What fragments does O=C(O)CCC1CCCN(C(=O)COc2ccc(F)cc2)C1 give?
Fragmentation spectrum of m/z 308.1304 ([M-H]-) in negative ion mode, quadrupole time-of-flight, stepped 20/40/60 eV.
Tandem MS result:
'91.0187' '26'
'95.0299' '33'
'111.0249' '570'
'123.0247' '38'
'151.0196' '87'
'156.1029' '284'
'206.1351' '40'
'308.1299' '1000'
CCS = 243.8
